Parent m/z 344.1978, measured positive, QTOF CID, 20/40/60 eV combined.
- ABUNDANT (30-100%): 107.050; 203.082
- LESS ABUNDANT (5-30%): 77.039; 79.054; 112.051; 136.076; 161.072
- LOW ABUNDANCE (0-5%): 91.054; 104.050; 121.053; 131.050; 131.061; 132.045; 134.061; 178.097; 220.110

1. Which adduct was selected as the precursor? [M+H]+
2. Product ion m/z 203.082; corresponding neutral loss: C8H15NO
3. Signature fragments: 77.039 = phenyl
4. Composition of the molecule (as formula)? C19H25N3O3
5. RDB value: 9
6. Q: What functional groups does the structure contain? amide; methoxy; benzene ring
7. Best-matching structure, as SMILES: COc1ccccc1C(NC(=O)CCC1CCCC1)c1noc(C)n1
8. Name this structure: 3-cyclopentyl-N-[(2-methoxyphenyl)(5-methyl-1,2,4-oxadiazol-3-yl)methyl]propanamide
